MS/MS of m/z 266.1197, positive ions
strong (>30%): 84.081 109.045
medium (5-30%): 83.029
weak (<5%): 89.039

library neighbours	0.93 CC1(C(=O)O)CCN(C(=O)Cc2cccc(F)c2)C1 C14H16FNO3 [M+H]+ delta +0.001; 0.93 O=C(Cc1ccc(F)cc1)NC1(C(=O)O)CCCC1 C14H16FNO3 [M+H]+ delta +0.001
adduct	[M+H]+
formula	C14H16FNO3
smiles	O=C(O)C1CCCCN1C(=O)Cc1ccc(F)cc1
instrument	Bruker timsTOF Pro 2
collision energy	60 eV
ccs	157.9
